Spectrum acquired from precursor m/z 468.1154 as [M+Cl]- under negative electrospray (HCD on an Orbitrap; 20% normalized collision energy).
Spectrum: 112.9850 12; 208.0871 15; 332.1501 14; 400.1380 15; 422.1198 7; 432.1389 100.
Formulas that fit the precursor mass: C24H23N3O3S (0.0 ppm), C18H29Cl2N5OS (-2.3 ppm), C15H24ClN7O6 (-3.8 ppm); 99 CHNOPSFCl formulas within 5 ppm
Q: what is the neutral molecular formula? C24H23N3O3S
Fragment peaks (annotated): 432.1389 C24H22N3O3S-; 208.0871 C13H10N3-
Putative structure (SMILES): c1cc(C)ccc1S(=O)(=O)CCCC(=O)Nc1ccccc1-c1nc2ccccc2[nH]1
